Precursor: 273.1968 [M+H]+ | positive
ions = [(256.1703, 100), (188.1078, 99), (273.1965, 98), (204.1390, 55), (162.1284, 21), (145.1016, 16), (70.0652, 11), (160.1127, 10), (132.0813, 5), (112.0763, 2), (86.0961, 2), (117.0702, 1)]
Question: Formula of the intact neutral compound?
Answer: C17H24N2O
Question: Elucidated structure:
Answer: CCC1c2ccccc2CCN1C(=O)CC1(N)CCC1
Question: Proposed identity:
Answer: 2-(1-aminocyclobutyl)-1-(1-ethyl-1,2,3,4-tetrahydroisoquinolin-2-yl)ethan-1-one
Question: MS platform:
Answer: Bruker timsTOF Pro 2
Question: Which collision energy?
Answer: 20 eV
Question: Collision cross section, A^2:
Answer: 168.3
